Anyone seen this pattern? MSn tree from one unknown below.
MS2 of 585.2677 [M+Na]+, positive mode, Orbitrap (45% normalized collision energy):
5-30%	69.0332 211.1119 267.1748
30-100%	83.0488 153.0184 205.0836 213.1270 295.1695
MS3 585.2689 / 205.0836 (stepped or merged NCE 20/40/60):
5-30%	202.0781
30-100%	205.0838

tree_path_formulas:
C30H42NaO10+, minus C20H28O7 gives C10H14NaO3+
1. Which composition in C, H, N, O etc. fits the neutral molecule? C30H42O10
2. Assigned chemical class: Prenol lipids / Diterpenoids
3. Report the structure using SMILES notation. CCCC(=O)OC1C(C)CC2(OC(C)=O)C(=O)C3(C)C4CC(C)(C)C(OC(C)=O)C4C(=O)C3(C)C(OC(C)=O)C12
